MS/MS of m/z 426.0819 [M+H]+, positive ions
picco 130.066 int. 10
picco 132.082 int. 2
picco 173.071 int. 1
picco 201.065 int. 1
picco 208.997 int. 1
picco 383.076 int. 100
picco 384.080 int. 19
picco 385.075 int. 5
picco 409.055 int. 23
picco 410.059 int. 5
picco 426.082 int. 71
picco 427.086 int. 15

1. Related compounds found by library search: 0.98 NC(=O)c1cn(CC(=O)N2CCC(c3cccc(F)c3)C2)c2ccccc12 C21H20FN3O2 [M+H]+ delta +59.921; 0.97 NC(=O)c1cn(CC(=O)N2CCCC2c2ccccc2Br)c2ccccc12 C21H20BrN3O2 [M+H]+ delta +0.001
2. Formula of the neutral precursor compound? C21H20BrN3O2
3. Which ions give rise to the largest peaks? 409.055 C21H18BrN2O2+, 383.076 C20H20BrN2O+, 130.066 C9H8N+
4. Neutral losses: H3N (ammonia) to 409.055, CHNO (isocyanic acid) to 383.076
5. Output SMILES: NC(=O)c1cn(CC(=O)N2CCCC2c2cccc(Br)c2)c2ccccc12
6. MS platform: Bruker timsTOF Pro 2
7. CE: 20 eV
8. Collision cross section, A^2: 189.8
